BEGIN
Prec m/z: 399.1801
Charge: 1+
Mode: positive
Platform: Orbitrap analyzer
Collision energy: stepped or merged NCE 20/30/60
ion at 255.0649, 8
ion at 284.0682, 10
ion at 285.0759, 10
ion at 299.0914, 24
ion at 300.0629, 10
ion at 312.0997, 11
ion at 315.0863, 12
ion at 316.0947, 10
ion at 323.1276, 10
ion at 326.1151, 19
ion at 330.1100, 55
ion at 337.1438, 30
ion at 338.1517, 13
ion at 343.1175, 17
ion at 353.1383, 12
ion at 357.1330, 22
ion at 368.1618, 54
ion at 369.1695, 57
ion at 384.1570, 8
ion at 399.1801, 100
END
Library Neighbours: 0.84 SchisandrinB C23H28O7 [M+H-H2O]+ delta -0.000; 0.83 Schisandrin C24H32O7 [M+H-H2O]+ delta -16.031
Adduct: [M+H-H2O]+
Candidate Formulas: C23H28O7 (-0.3 ppm), C18H37ClO4S2 (+2.9 ppm), C16H25FN6O6 (+3.4 ppm); 66 CHNOPSFCl formulas within 5 ppm
Formula: C23H28O7
Precursor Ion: C23H27O6+
Fragments: 369.1695 C22H25O5+, 368.1618 C22H24O5+, 330.1100 C18H18O6+
Np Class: Shikimates and Phenylpropanoids; Lignans
Smiles: COc1cc2c(c(OC)c1OC)-c1c(cc3c(c1OC)OCO3)CC(C)C(C)C2O
Name: Gomisin O
